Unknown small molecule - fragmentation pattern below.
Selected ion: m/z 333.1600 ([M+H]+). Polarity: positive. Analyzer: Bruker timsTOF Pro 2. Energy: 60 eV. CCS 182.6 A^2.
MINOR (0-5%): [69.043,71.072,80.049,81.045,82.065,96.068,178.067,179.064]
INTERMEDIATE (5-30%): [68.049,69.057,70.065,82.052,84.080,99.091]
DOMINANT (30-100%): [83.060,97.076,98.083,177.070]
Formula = C13H24N4O4S
Rdbe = 4
Smiles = N1CCCCC(NC(=O)CN2CCN(S(C)(=O)=O)CC2)C1=O
Name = 2-(4-methanesulfonylpiperazin-1-yl)-N-(2-oxoazepan-3-yl)acetamide
